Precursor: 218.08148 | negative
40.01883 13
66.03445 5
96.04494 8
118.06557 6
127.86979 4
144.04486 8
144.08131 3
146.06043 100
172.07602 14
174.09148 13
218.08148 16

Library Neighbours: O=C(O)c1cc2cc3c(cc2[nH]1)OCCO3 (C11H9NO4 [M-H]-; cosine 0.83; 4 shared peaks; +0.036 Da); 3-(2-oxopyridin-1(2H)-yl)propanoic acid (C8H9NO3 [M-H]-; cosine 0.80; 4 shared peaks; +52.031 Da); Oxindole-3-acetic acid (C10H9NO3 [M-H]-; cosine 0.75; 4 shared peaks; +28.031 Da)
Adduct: [M-H]-
Candidate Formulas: C7H14ClN5O (+0.3 ppm), C6H14N5O2P (+1.1 ppm), C7H13F4NO2 (+2.4 ppm), C10H15F2NS (-2.6 ppm), C12H13NO3 (-3.6 ppm)
Formula: C12H13NO3
Fragments: 174.09148 C11H12NO-; 172.07602 C11H10NO-; 146.06043 C9H8NO-; 144.04486 C9H6NO-; 118.06557 C8H8N-; 96.04494 C5H6NO-; 66.03445 C4H4N-; 40.01883 C2H2N-
Groups: carboxylic acid; amide; benzene ring; pyrrolidine
Smiles: C1(C(=O)O)CCCN1C(=O)c1ccccc1
Name: 1-benzoylpyrrolidine-2-carboxylic acid
Instrument: Orbitrap ID-X
Collision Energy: 30% (normalized)
